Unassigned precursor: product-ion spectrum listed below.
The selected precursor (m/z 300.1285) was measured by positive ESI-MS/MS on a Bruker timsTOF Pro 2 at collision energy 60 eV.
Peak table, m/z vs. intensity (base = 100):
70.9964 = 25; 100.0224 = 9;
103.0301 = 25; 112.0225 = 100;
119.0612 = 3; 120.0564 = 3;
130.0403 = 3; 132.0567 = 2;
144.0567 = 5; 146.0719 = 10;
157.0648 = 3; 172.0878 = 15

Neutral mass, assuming [M+H]+: 300.1285 - 1.0073 = 299.1212 Da.
Formula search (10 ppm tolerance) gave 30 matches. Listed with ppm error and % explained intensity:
C12H18FN5OS -1.3 ppm, 100%
C9H16F3N5O3 +2.3 ppm, 99%
C15H17N5S +2.5 ppm, 100%
C9H19F2N5O2S -5.1 ppm, 99%
C10H23FN3O2PS -6.8 ppm, 99%
Tied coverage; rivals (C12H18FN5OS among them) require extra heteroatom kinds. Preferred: C15H17N5S, +2.5 ppm, RDBE 10.
Reading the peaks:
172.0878 C10H10N3+, loss of C5H8N2S
146.0719 C8H8N3+, loss of C7H10N2S
112.0225 C5H6NS+, loss of C10H12N4
103.0301 C6H3N2+, loss of C9H15N3S
100.0224 C4H6NS+, loss of C11H12N4
Parts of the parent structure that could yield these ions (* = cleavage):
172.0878 *CCN(CC*)c1ccc(C#N)cn1
112.0225 *Cc1cnc(C)s1
103.0301 *c1ccc(C#N)cn1
100.0224 *c1cnc(C)s1
Solution: 6-{4-[(2-methyl-1,3-thiazol-5-yl)methyl]piperazin-1-yl}pyridine-3-carbonitrile (C15H17N5S), SMILES Cc1ncc(CN2CCN(c3ccc(C#N)cn3)CC2)s1.
